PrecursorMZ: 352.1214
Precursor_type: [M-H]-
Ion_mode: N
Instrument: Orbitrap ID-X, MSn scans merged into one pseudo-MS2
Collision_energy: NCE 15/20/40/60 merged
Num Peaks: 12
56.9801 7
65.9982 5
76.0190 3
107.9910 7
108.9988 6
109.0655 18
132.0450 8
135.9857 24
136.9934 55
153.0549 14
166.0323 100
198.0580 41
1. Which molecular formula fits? C17H23NO5S
2. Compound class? Thiophenes / Thiophene carboxylic acids and derivatives
3. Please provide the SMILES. CCCc1cc(C(=O)OC)c(NC(=O)C2CCCCC2C(=O)O)s1
